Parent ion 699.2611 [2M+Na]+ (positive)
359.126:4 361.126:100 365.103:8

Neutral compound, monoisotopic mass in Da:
338.1354
Neutral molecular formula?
C16H17F3N4O
MS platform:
Bruker timsTOF Pro 2
Energy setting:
60 eV
Collision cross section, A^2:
251.5
